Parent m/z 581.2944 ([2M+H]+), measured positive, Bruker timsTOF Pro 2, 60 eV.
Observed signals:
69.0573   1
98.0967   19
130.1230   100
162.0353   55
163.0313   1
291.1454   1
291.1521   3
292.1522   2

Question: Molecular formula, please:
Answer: C16H19FN2O2
Question: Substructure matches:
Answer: amide; methoxy; benzene ring; indole; pyrrolidine; aryl fluoride
Question: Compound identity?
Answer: 4-fluoro-3-[3-(methoxymethyl)-3-methylpyrrolidine-1-carbonyl]-1H-indole
Question: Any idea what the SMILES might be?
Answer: COCC1(C)CCN(C(=O)c2c[nH]c3cccc(F)c23)C1
